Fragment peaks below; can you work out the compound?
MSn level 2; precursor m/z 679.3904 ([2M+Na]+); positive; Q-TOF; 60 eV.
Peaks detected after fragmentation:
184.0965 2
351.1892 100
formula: C16H28N2O5
smiles: C1CCN(CC(=O)N2CCC(OCCO)CC2)C(=O)C(OC)C1
